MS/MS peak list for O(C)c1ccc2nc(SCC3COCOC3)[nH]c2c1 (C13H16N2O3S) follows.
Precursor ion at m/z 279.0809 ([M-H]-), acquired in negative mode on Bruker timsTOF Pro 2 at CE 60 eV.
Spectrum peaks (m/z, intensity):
- high, 30-100%: 162.998 119.025
- mid, 5-30%: 135.002 92.013 77.014
- low, 0-5%: 135.986 132.033 131.025
Ion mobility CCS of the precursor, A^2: 167.3
